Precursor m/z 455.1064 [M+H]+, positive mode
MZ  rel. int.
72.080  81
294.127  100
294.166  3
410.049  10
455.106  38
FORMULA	C20H24Cl2N4O2S
RDBE	10
SMILES	CN(C)CCn1c2c(c(SCC(=O)Nc3ccc(Cl)c(Cl)c3)nc1=O)CCCC2
INSTRUMENT	Orbitrap ID-X
COLLISION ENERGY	NCE 15
